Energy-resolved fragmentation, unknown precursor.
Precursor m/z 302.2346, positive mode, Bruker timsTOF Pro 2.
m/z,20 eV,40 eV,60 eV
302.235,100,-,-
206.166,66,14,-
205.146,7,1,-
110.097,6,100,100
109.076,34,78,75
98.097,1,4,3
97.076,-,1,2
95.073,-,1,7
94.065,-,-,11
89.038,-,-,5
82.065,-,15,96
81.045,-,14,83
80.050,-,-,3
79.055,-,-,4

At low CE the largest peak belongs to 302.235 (C17H28N5+); by high CE, 110.097 (C7H12N+) is largest.
Q: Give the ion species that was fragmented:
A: [M+H]+
Q: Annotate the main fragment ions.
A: 206.166 C12H20N3+, 110.097 C7H12N+, 109.076 C6H9N2+, 94.065 C6H8N+, 82.065 C5H8N+, 81.045 C4H5N2+
Q: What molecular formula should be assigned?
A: C17H27N5
Q: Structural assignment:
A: CCn1ccnc1CN1CCCCC1Cn1nc(C)cc1C
